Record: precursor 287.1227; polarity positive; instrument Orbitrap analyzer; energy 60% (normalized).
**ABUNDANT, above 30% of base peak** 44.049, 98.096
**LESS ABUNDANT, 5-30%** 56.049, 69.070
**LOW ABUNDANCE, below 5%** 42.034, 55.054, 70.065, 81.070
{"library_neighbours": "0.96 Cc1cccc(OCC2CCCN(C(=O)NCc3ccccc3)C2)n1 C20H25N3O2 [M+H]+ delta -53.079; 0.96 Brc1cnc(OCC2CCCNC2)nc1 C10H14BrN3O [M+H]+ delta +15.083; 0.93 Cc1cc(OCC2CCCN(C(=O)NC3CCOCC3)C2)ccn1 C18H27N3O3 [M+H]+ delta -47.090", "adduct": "[M+H]+", "candidate_formulas": "C13H19FN2O2S (+1.0 ppm), C10H20F2N2O3S (-3.0 ppm), C11H21F2O4P (+3.0 ppm); 15 CHNOPSFCl formulas within 5 ppm", "formula": "C13H19FN2O2S", "precursor_ion": "C13H20FN2O2S+", "groups": "secondary amine; sulfonamide; benzene ring; aryl fluoride", "smiles": "CN(C1CCCNCC1)S(=O)(=O)c1cccc(F)c1"}
